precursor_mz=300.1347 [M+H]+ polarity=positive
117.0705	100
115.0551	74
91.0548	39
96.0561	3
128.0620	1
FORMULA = C16H17N3O3
FRAGMENTS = 117.0705 C9H9+, 115.0551 C9H7+, 91.0548 C7H7+
SMILES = O=C(O)Cn1cc(NC(=O)CC2CCc3ccccc32)cn1
NAME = 2-{4-[2-(2,3-dihydro-1H-inden-1-yl)acetamido]-1H-pyrazol-1-yl}acetic acid
INSTRUMENT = Bruker timsTOF Pro 2
COLLISION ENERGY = 60 eV
CCS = 172.5
